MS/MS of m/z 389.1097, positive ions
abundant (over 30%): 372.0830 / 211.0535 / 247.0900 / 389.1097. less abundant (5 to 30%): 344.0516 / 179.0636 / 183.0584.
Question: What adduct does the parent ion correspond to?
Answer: [M+H]+
Question: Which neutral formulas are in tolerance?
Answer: C17H22ClFN2O3S (+0.1 ppm), C18H20N4O2S2 (-0.9 ppm), C15H24ClF2O5P (+1.6 ppm), C17H20Cl2F2N4 (-2.3 ppm), C12H22ClF5N2O2S (+3.5 ppm); 83 CHNOPSFCl formulas within 5 ppm
Question: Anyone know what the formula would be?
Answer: C18H20N4O2S2
Question: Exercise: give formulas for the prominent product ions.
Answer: 372.0830 C18H18N3O2S2+, 344.0516 C16H14N3O2S2+, 247.0900 C13H15N2OS+, 211.0535 C9H11N2O2S+, 179.0636 C9H11N2S+
Question: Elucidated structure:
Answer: CCC(Sc1nc(=O)cc(C)[nH]1)C(=O)Nc1sc2c(c1C#N)CCCC2
Question: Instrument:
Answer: Orbitrap ID-X
Question: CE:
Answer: 15% (normalized)
